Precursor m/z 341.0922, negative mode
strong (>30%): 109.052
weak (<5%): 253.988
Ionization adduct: [M-H]-. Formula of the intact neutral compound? C16H15ClN6O. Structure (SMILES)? O=C(NC1(c2nnc[nH]2)CCC1)c1cc(-c2ccccc2Cl)[nH]n1. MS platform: Bruker timsTOF Pro 2. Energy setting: 60 eV. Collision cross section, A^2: 204.7.
